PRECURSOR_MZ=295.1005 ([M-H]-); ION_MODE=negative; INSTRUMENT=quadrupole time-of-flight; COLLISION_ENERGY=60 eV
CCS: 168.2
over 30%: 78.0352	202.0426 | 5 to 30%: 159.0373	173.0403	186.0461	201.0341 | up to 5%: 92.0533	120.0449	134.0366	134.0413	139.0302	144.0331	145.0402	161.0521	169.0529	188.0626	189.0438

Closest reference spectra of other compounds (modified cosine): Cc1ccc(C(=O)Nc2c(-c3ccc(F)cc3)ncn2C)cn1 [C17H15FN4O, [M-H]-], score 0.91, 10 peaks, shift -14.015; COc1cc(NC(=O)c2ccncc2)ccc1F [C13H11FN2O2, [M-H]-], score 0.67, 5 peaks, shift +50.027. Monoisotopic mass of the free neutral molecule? 296.1073. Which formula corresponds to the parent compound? C16H13FN4O. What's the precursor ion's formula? C16H12FN4O-. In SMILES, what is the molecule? c1ccc(C(=O)Nc2c(-c3ccc(F)cc3)ncn2C)cn1.
